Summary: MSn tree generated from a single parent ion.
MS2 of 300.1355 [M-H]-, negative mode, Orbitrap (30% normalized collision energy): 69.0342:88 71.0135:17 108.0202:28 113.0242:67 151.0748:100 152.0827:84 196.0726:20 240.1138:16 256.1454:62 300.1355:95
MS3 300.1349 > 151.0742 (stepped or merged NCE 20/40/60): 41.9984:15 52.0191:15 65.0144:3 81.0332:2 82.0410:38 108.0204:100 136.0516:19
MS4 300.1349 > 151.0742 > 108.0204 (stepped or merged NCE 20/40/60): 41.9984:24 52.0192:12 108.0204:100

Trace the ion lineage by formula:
C16H18N3O3- -(C9H9O2)-> C7H9N3O- -(C3H7)-> C4H2N3O-
{"formula": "C16H19N3O3", "smiles": "Cc1ccccc1Cn1ccc(NC(=O)CCCC(=O)O)n1"}
